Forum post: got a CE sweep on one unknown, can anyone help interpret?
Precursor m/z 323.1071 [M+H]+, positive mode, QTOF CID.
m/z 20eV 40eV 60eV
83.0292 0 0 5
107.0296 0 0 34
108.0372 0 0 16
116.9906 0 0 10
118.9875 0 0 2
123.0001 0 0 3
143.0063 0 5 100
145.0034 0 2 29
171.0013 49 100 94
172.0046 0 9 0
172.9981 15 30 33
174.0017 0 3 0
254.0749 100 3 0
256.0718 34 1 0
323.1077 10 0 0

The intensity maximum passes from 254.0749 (C13H14ClFNO+) at low energy to 143.0063 (C7H5ClF+) at high energy.
FRAGMENTS	254.0749 C13H14ClFNO+; 171.0013 C8H5ClFO+; 143.0063 C7H5ClF+; 108.0372 C7H5F+; 107.0296 C7H4F+
FORMULA	C15H16ClFN4O
SMILES	Cc1ccc(C(=O)N2CCCC(n3ccnn3)C2)c(F)c1Cl
